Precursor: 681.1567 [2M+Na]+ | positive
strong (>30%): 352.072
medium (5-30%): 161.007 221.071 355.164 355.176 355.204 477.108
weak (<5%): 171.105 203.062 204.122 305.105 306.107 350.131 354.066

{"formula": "C16H15N3O3S", "precursor_ion": "C32H30N6NaO6S2+", "groups": "amide; alcohol; benzene ring; pyrrolidine; thiophene", "smiles": "Cc1noc(C2CC(O)CN2C(=O)c2csc3ccccc23)n1", "instrument": "Bruker timsTOF Pro 2", "collision_energy": "60 eV", "ccs": "244.8"}
